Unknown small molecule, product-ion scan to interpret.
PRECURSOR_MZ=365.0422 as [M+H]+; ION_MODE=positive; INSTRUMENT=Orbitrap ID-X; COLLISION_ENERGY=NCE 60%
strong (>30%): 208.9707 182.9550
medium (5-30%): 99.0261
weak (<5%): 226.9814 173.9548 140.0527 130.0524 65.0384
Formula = C15H17BrN4S
Smiles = Cc1nc(C)c(CCNCc2cn3ccc(Br)cc3n2)s1
